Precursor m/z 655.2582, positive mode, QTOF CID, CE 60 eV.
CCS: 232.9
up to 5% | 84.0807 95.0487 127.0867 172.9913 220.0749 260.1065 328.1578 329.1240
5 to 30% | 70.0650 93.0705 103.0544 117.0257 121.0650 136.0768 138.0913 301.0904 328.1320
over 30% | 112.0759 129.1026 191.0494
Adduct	[2M+H]+
Formula	C14H21N3O4S
Fragments	328.1320 C14H22N3O4S+; 138.0913 C8H12NO+; 136.0768 C8H10NO+; 129.1026 C6H13N2O+; 121.0650 C8H9O+; 112.0759 C6H10NO+; 103.0544 C8H7+; 70.0650 C4H8N+
Groups	lactam; sulfonamide; pyrrolidine; furan
Name	2-(furan-2-yl)-N-(1-methyl-6-oxopiperidin-3-yl)pyrrolidine-1-sulfonamide
Smiles	CN1CC(NS(=O)(=O)N2CCCC2c2ccco2)CCC1=O
